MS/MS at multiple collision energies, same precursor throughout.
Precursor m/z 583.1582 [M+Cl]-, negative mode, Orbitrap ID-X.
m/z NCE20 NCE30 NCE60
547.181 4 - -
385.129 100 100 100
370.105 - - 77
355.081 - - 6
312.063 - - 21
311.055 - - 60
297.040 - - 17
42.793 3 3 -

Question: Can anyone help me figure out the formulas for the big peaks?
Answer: 385.129 C21H21O7-; 370.105 C20H18O7-; 312.063 C17H12O6-; 311.055 C17H11O6-; 297.040 C16H9O6-
Question: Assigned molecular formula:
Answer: C27H32O12
Question: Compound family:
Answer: Phenylpropanoids and polyketides / Flavonoids
Question: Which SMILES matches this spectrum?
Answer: COc1ccc(-c2oc3c(CCC(C)(C)O)c(OC4OC(CO)C(O)C(O)C4O)cc(O)c3c(=O)c2O)cc1
Question: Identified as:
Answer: Maohuoside A
